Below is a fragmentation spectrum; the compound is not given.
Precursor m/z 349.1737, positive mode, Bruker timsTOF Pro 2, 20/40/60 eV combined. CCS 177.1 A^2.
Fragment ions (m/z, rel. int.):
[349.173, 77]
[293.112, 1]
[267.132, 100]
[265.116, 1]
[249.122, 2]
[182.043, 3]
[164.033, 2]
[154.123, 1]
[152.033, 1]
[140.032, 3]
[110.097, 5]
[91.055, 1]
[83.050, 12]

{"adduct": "[M+H]+", "neutral_mass": "348.1661", "precursor_ion": "C16H24F3N2O3+", "fragments": "267.132 C11H18F3N2O2+; 182.043 C6H7F3NO2+; 110.097 C7H12N+; 83.050 C5H7O+", "formula": "C16H23F3N2O3", "rdbe": "5", "groups": "amide; piperidine; trifluoromethyl", "smiles": "CC1CC1C(=O)N1CCC(C2OCCC2NC(=O)C(F)(F)F)CC1", "name": "rac-2,2,2-trifluoro-N-[(2R,3S)-2-[1-(2-methylcyclopropanecarbonyl)piperidin-4-yl]oxolan-3-yl]acetamide"}
